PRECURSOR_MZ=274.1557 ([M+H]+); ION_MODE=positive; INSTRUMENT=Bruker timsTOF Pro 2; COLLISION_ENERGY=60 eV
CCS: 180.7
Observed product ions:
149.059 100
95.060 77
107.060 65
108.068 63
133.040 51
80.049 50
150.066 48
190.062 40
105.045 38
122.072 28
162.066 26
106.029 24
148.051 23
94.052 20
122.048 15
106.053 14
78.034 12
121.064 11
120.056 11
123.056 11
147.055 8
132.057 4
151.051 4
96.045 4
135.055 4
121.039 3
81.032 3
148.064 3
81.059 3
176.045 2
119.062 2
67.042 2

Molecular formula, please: C15H19N3O2
In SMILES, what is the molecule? c1cc(NC(=O)CC2CCCCC2)cc2[nH]c(=O)[nH]c12
